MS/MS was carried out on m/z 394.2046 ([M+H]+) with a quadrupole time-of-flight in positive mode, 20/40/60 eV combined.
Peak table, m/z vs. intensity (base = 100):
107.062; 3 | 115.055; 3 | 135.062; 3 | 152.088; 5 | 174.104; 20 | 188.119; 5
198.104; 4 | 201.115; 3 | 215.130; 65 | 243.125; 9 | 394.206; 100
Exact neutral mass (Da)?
393.1965
What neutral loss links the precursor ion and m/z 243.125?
C9H10FN
Formula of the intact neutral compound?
C22H24FN5O
Predicted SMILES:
Cc1cc(C)nc(-n2nc(C)c(CC(=O)NC3(c4ccccc4F)CC3)c2C)n1
